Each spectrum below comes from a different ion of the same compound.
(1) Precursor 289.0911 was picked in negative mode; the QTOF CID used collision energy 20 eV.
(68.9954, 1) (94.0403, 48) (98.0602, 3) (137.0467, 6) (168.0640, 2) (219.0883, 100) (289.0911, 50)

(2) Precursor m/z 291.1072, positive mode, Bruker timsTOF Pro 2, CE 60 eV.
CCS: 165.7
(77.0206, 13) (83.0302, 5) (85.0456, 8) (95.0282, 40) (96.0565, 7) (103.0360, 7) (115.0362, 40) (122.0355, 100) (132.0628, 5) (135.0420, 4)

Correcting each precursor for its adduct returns 290.0984 from 289.0911 as [M-H]-, 290.0999 from 291.1072 as [M+H]+.
Question: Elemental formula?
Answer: C11H13F3N4O2
Question: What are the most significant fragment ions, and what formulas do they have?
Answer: from the [M-H]- precursor, 219.0883 C10H11N4O2-; 137.0467 C5H5N4O-; 98.0602 C5H8NO-; 94.0403 C4H4N3-
Question: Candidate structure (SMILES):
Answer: O=C(Nc1ccncn1)N1CCC(O)(C(F)(F)F)CC1
Question: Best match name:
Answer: 4-hydroxy-N-(pyrimidin-4-yl)-4-(trifluoromethyl)piperidine-1-carboxamide
